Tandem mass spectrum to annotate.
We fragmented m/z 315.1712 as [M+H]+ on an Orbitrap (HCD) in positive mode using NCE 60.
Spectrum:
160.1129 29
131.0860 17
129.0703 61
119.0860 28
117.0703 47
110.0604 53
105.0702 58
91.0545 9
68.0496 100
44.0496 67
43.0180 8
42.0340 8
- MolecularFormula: C18H22N2O3
- Putative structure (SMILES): c1ccc2c(c1)CC(CN(C)C(=O)Cc1c(C)noc1C)OC2
